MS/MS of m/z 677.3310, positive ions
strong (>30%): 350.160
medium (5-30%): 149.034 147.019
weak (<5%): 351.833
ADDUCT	[2M+Na]+
FORMULA	C17H21N5O2
SMILES	Cc1ccc(C2(C)CCN(C(=O)c3cn(CC(N)=O)nn3)C2)cc1
INSTRUMENT	Bruker timsTOF Pro 2
COLLISION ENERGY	stepped 20/40/60 eV
CCS	271.8
